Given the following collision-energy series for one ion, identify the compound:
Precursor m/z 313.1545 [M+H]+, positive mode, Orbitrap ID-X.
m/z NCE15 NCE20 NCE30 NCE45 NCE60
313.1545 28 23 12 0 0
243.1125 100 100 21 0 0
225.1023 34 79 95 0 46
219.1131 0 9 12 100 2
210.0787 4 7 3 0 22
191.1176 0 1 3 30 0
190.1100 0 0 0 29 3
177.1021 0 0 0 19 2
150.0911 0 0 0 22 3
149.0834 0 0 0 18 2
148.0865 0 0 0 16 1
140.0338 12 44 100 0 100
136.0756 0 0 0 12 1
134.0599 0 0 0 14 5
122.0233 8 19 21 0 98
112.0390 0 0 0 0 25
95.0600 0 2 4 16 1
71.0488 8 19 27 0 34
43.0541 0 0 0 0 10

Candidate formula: C18H20N2O3. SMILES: N(C(=O)c1cccnc1OC1CCOC1)c1ccc(C)c(C)c1.
